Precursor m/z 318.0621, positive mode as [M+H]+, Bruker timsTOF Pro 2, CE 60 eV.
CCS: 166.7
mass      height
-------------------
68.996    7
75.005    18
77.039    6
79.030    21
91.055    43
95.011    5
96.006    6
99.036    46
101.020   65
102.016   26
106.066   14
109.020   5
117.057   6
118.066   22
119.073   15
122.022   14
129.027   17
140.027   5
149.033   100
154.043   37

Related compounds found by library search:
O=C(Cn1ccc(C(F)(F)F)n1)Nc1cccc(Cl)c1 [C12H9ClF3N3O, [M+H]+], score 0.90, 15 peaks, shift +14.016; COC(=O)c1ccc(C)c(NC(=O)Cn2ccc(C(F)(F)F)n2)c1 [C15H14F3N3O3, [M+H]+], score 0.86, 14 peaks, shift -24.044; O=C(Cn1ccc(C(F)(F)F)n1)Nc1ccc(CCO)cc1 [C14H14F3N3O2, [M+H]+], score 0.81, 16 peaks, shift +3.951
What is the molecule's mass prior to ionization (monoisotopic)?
317.0543
Which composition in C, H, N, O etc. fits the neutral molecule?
C13H11ClF3N3O
Which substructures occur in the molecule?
amide; benzene ring; pyrazole; trifluoromethyl; aryl chloride
Which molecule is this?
N-(2-chloro-4-methylphenyl)-2-[3-(trifluoromethyl)-1H-pyrazol-1-yl]acetamide
Structure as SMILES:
Cc1ccc(NC(=O)Cn2ccc(C(F)(F)F)n2)c(Cl)c1
